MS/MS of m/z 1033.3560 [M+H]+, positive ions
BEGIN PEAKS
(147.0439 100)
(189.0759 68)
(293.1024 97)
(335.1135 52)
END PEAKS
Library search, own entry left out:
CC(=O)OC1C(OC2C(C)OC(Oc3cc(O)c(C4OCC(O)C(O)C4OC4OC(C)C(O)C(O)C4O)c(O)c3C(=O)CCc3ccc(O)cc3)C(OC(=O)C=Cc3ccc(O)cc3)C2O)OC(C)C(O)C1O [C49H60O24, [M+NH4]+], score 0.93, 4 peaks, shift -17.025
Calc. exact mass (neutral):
1032.3475
Elemental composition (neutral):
C49H60O24
Q: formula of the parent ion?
C49H61O24+
Assign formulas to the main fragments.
189.0759 C8H13O5+, 147.0439 C9H7O2+
To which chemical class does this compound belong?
Organic oxygen compounds > Organooxygen compounds > Carbohydrates and carbohydrate conjugates
SMILES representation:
CC(=O)OC1C(C)OC(OC2C(C)OC(OC3C(C)OC(c4c(O)cc(OC5OC(CO)C(O)C5O)c(C(=O)CCc5ccc(O)cc5)c4O)C(O)C3O)C(O)C2OC(=O)C=Cc2ccc(O)cc2)C(O)C1O
Instrument:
Orbitrap ID-X
Collision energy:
NCE 15
